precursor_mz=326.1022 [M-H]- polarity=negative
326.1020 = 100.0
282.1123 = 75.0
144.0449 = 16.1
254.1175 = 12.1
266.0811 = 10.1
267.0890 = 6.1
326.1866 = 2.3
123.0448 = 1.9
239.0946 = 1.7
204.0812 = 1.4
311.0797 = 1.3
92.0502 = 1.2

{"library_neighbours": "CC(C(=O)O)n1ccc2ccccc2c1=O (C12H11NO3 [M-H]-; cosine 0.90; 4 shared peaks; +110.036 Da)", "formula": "C18H17NO5", "precursor_ion": "C18H16NO5-", "fragments": "282.1123 C17H16NO3-, 267.0890 C16H13NO3-, 266.0811 C16H12NO3-, 254.1175 C16H16NO2-, 144.0449 C9H6NO-", "smiles": "c1(C=CC(=O)Nc2ccccc2C(=O)O)ccc(OC)c(OC)c1", "name": "tranilast", "instrument": "Orbitrap ID-X", "collision_energy": "NCE 20%"}
